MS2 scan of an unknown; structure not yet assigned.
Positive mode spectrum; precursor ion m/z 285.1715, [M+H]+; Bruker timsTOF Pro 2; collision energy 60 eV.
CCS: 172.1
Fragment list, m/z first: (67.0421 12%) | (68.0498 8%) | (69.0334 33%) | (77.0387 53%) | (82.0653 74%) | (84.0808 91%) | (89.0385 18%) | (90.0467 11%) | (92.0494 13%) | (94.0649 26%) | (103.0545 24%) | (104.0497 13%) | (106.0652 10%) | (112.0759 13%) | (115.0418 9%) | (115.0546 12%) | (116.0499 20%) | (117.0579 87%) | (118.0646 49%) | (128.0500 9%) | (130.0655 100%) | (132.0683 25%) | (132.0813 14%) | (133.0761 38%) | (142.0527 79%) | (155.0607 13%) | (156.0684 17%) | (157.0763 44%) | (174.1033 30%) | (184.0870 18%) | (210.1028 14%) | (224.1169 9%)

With [M+H]+ as the ion type, we get M = 285.1715 - 1.0073 = 284.1642.
Note: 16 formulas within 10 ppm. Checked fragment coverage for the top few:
C16H20N4O +1.8 ppm, 99%
C14H25N2O2P -4.0 ppm, 66%
C9H17FN10 +7.2 ppm, 94%
Assigned: C16H20N4O; ppm error +1.8; rings + double bonds 9.
Formulas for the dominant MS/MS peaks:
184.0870 C11H10N3+, loss of C5H11NO
174.1033 C10H12N3+, loss of C6H9NO
157.0763 C10H9N2+, loss of C6H12N2O
142.0527 C9H6N2+, loss of C7H15N2O
94.0649 C6H8N+, loss of C10H13N3O
84.0808 C5H10N+, loss of C11H11N3O
82.0653 C5H8N+, loss of C11H13N3O
77.0387 C6H5+, loss of C10H16N4O; phenyl
69.0334 C4H5O+, loss of C12H16N4
Fragment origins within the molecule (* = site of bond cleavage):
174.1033 *Nc1cc(C)n(-c2ccccc2)n1
157.0763 *c1cc(C)n(-c2ccccc2)n1
142.0527 *c1cc(*)n(-c2ccccc2)n1
84.0808 *C1CCN(C)C1
With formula C16H20N4O, the structure that explains the spectrum is Cc1cc(NC(=O)C2CCN(C)C2)nn1-c1ccccc1.
